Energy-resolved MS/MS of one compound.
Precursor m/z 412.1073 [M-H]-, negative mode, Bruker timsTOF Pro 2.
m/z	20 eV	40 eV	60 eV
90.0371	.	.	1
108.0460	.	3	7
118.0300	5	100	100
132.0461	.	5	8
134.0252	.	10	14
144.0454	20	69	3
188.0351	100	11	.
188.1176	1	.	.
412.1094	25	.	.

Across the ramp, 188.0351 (C10H6NO3-) is the base peak at the low end and 118.0300 (C7H4NO-) at the high end.
Identify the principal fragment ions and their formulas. 188.0351 C10H6NO3-, 144.0454 C9H6NO-, 134.0252 C7H4NO2-, 118.0300 C7H4NO-
Which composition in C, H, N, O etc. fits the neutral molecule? C21H20ClN3O4
Molecular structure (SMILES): O=C1Nc2ccccc2OC1CC(=O)N1CCN(C(=O)c2cccc(Cl)c2)CC1
